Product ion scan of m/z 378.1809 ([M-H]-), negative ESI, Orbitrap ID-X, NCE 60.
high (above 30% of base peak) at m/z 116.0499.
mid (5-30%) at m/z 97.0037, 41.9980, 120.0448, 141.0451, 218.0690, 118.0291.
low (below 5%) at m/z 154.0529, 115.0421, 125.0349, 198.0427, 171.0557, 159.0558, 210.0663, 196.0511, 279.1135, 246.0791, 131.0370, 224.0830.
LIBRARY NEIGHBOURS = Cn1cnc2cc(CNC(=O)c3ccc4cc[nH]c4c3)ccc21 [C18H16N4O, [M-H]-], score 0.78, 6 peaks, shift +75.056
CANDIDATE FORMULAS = C22H28ClF2N (+0.9 ppm), C22H25N3O3 (-3.7 ppm), C18H29N5S2 (+4.6 ppm), C15H30F4NO3P (-4.7 ppm); 29 CHNOPSFCl formulas within 5 ppm
FORMULA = C22H25N3O3
FRAGMENTS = 218.0690 C11H10N2O3-, 154.0529 C10H6N2-, 141.0451 C9H5N2-, 120.0448 C7H6NO-, 118.0291 C7H4NO-, 116.0499 C8H6N-, 115.0421 C8H5N-, 41.9980 CNO-
DIAGNOSTIC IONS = 41.9980 = cyanate
GROUPS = amide; methoxy; benzene ring; indole
SMILES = COc1ccc(CNC(=O)C(NC(=O)c2cc3ccccc3[nH]2)C(C)C)cc1
NAME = EiM08-08769
